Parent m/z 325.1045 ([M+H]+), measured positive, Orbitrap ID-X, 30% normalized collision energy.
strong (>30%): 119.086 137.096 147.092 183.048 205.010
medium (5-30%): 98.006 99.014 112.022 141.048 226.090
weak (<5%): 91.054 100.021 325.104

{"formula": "C15H20N2O2S2", "smiles": "Cc1cc(C)c(S(=O)(=O)N(C)CCc2nccs2)c(C)c1", "name": "N,2,4,6-tetramethyl-N-[2-(1,3-thiazol-2-yl)ethyl]benzene-1-sulfonamide"}
